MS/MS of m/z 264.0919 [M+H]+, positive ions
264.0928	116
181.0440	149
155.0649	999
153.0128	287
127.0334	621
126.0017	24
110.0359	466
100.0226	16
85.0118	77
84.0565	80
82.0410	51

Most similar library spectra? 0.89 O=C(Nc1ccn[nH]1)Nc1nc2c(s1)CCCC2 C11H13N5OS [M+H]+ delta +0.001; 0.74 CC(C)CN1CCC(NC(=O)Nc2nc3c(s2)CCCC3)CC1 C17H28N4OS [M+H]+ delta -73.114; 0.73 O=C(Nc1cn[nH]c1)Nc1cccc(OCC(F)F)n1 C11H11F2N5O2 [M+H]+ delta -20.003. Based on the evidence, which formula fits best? C11H13N5OS. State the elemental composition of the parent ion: C11H14N5OS+. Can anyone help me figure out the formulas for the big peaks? 181.0440 C8H9N2OS+, 155.0649 C7H11N2S+, 153.0128 C6H5N2OS+, 127.0334 C5H7N2S+, 110.0359 C4H4N3O+, 84.0565 C3H6N3+, 82.0410 C3H4N3+. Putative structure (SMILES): O=C(Nc1cc[nH]n1)Nc1nc(C2CCC2)cs1. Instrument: Bruker timsTOF Pro 2. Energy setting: stepped 20/40/60 eV. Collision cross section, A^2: 158.3.
